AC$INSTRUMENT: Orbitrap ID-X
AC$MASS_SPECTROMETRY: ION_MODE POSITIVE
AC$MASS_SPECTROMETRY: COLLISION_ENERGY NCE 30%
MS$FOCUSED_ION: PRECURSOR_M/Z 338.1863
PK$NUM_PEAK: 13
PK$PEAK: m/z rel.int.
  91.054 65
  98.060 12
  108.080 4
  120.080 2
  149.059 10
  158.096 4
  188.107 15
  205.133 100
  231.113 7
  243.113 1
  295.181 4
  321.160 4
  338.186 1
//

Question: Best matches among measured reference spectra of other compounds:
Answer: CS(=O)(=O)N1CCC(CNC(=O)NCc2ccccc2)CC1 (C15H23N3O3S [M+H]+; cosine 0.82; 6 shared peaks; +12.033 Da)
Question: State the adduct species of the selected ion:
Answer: [M+H]+
Question: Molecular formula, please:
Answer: C20H23N3O2
Question: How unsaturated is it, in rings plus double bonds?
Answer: 11
Question: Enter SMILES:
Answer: Cc1ccc(N2CC(CNC(=O)NCc3ccccc3)CC2=O)cc1
